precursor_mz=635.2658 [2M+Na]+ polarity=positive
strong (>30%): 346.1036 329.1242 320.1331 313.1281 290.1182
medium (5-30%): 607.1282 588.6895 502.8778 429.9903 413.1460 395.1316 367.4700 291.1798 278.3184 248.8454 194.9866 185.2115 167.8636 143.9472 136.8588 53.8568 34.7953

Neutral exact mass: 306.1380
What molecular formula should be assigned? C16H19FN2O3
What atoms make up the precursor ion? C32H38F2N4NaO6+
Major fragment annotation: 290.1182 C16H17FNO3+
Number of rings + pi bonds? 8
Identify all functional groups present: amide; benzene ring; pyrrolidine
Q: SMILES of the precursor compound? NC(=O)C1CC(F)CN1C(=O)COc1ccc2c(c1)CCC2
MS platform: Bruker timsTOF Pro 2
Collision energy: 20 eV
Collision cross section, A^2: 289.4
